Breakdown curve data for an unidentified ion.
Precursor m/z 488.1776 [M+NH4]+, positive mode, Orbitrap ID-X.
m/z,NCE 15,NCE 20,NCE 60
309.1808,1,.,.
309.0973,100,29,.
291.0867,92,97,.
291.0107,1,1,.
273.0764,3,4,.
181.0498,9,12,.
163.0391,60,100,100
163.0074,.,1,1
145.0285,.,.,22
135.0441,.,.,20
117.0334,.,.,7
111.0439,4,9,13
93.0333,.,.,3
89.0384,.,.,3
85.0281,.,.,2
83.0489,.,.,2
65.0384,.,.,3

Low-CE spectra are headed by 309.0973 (C15H17O7+); high-CE spectra are headed by 163.0391 (C9H7O3+).
- Candidate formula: C21H26O12
- Identify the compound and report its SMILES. O=C(C=Cc1ccc(O)c(O)c1)OC1C(O)C=CC(OC2OC(CO)C(O)C(O)C2O)C1O
